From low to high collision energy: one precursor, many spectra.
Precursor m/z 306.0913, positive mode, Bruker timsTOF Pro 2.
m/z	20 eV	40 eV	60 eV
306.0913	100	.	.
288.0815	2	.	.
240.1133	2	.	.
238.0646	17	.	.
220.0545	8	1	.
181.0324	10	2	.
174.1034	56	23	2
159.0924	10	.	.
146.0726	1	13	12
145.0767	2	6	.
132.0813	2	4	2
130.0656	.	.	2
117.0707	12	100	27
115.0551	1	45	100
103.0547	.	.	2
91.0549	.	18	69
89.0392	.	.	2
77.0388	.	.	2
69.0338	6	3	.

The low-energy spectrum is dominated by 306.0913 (C14H16N3O3S+), the high-energy spectrum by 115.0551 (C9H7+).
Question: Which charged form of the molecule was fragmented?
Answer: [M+H]+
Question: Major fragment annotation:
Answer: 238.0646 C10H12N3O2S+; 181.0324 C9H9O2S+; 117.0707 C9H9+; 115.0551 C9H7+; 91.0549 C7H7+
Question: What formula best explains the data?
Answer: C14H15N3O3S
Question: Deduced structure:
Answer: O=S(=O)(Nc1noc(C2CC2)n1)c1ccc2c(c1)CCC2
